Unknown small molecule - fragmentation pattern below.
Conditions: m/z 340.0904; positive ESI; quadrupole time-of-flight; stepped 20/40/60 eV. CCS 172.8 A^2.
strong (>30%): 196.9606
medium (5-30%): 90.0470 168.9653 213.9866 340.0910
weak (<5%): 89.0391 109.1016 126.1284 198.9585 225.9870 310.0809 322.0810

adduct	[M+H]+
formula	C16H22BrNO2
groups	amide; benzene ring; aryl bromide
smiles	Cc1ccc(Br)c(C(=O)NCCC2CCOC(C)C2)c1
name	2-bromo-5-methyl-N-[2-(2-methyloxan-4-yl)ethyl]benzamide
